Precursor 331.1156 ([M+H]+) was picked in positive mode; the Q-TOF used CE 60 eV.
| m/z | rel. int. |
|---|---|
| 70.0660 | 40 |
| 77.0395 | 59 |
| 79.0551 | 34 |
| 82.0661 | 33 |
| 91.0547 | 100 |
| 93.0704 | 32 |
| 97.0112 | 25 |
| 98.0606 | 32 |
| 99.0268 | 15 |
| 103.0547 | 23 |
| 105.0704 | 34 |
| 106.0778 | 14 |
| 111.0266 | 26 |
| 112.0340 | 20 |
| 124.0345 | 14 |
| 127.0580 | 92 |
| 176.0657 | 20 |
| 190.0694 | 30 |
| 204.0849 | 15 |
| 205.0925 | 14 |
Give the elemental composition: C14H22N2O3S2. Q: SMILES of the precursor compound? CC(C)(C)c1ccc(S(=O)(=O)N2CCC(C(=O)NC)C2)s1.
